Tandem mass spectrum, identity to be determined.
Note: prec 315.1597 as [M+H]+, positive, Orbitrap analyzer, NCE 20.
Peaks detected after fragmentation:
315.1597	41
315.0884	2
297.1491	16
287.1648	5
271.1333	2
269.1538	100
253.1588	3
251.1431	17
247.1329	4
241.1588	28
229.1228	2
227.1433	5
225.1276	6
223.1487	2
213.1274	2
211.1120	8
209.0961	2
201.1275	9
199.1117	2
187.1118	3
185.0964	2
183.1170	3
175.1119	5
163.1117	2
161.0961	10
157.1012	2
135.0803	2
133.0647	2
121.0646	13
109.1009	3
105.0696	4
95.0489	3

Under [M+H]+, neutral M equals 315.1597 - 1.0073 = 314.1524 Da.
17 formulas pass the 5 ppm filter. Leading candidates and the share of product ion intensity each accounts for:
C11H24ClFN4O3 +1.0 ppm, 76%
C10H24FN4O4P +1.6 ppm, 91%
C19H22O4 +2.0 ppm, 100%
C9H20F2N6O4 +3.2 ppm, 90%
C19H22O4 accounts for the largest share of fragment intensity and is selected (+2.0 ppm, RDBE 9).
Can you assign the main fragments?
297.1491 C19H21O3+, loss of water (H2O)
269.1538 C18H21O2+, loss of CH2O2
251.1431 C18H19O+, loss of CH4O3
241.1588 C17H21O+, loss of C2H2O3
225.1276 C16H17O+, loss of C3H6O3
211.1120 C15H15O+, loss of C4H8O3
201.1275 C14H17O+, loss of C5H6O3
161.0961 C11H13O+, loss of C8H10O3
121.0646 C8H9O+, loss of C11H14O3
Putative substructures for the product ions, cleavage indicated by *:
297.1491 *CC1(C(=O)C(*)c2ccoc2)C(C)CCC2C(C)=CC(=O)CC21
121.0646 *CC1C(C)=CC(=O)CC1*
State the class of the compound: Lipids and lipid-like molecules > Prenol lipids > Diterpenoids
Identification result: cis-Dehydrocrotonin (C19H22O4) with SMILES CC1=CC(=O)CC2C1CCC(C)C21COC(c2ccoc2)C1=O.
